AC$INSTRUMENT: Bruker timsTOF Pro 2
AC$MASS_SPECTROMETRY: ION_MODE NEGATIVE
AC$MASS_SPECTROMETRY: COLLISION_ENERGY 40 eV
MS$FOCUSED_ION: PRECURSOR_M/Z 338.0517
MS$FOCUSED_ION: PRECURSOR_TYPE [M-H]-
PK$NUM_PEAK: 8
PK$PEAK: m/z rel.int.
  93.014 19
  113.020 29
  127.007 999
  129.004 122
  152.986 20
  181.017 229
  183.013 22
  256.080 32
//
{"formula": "C15H12ClF2N3O2", "smiles": "O=C(CCNC(=O)c1ccc(F)cc1F)Nc1ccc(Cl)cn1"}
